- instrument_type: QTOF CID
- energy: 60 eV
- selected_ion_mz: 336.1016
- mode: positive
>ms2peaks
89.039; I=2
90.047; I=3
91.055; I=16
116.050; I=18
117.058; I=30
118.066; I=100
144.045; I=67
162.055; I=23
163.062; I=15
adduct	[M+H]+
precursor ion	C15H18N3O4S+
fragments	162.055 C9H8NO2+; 144.045 C9H6NO+; 118.066 C8H8N+; 117.058 C8H7N+; 116.050 C8H6N+
diagnostic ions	91.055 = benzyl/tropylium
formula	C15H17N3O4S
rdbe	9
smiles	OC(=O)c1cccc2c1CCN2S(=O)(=O)c1cn(C(C)C)cn1
